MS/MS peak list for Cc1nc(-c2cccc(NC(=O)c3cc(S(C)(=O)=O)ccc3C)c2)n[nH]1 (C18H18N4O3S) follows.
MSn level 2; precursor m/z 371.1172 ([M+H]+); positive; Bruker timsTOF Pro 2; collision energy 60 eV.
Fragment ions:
<mz_array>107.050 91.055 119.050 169.032 197.028 90.047 77.039 89.039 79.055 118.042 78.047 147.080</mz_array>
<intensity_array>1.000 0.444 0.331 0.329 0.265 0.156 0.154 0.070 0.060 0.044 0.036 0.027</intensity_array>
CCS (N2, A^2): 181.8
